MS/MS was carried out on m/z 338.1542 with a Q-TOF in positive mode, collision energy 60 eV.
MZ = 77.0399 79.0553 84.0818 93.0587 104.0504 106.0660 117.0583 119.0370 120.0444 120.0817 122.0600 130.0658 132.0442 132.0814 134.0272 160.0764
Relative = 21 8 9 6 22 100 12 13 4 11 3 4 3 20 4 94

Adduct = [M+H]+
Candidate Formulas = C16H23N3O3S (+2.7 ppm), C12H23N3O8 (-4.7 ppm), C15H26Cl2FN3 (-5.5 ppm); 47 CHNOPSFCl formulas within 10 ppm
Formula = C16H23N3O3S
Diagnostic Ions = 77.0399 = phenyl
Smiles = CCN(C1CCN(c2ccccc2)C1=O)S(=O)(=O)N1CCCC1
Name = N-ethyl-N-(2-oxo-1-phenylpyrrolidin-3-yl)pyrrolidine-1-sulfonamide
